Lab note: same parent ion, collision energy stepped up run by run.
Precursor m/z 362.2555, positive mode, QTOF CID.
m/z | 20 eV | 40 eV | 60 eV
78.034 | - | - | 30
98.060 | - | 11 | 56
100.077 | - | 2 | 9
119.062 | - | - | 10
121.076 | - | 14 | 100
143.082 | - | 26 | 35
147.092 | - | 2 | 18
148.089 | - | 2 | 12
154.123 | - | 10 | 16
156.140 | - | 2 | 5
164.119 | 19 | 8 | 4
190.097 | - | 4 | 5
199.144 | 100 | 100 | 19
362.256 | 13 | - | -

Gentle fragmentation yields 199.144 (C10H19N2O2+) as the main ion, while stronger fragmentation makes 121.076 (C7H9N2+) the main ion.
1. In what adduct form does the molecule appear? [M+H]+
2. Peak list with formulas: 199.144 C10H19N2O2+, 164.119 C9H14N3+, 154.123 C9H16NO+, 148.089 C8H10N3+, 147.092 C9H11N2+, 143.082 C6H11N2O2+, 121.076 C7H9N2+, 119.062 C7H7N2+
3. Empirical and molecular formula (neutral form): C19H31N5O2
4. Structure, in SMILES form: CC(C)CN1CCOC(CNC(=O)N2CCN(c3ccccn3)CC2)C1
